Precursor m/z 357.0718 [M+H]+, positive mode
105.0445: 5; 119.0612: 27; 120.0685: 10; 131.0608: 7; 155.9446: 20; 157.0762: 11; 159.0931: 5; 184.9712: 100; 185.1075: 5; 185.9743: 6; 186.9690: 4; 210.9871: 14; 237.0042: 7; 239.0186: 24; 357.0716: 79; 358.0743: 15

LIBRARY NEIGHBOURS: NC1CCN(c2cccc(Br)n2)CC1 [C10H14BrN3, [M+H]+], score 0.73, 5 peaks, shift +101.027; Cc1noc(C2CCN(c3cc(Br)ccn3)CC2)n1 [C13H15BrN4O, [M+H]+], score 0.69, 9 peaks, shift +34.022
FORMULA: C17H17BrN4
SMILES: Brc1cccnc1N1CCC(c2c[nH]c3ncccc23)CC1
INSTRUMENT: Bruker timsTOF Pro 2
COLLISION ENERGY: 20/40/60 eV combined
CCS: 181.4
